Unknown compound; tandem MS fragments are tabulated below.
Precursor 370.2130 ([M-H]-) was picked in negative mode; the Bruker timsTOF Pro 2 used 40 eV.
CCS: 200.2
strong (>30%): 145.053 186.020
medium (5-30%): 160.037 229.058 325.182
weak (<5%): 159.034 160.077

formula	C21H29N3O3
smiles	COc1cccc2[nH]cc(CC(=O)NC3CCN(CC4CCOC4)CC3)c12
